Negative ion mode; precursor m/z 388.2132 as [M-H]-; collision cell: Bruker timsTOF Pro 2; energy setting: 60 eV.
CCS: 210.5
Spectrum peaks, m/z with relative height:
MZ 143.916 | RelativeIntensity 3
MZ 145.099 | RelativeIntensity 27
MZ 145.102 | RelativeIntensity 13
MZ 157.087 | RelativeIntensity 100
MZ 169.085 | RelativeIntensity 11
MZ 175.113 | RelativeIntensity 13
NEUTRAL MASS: 389.2202
FORMULA: C22H31NO5
GROUPS: carboxylic acid, amide, benzene ring
SMILES: Cc1ccccc1C1(C(=O)NCC(CC2CCOCC2)C(=O)O)CCOCC1
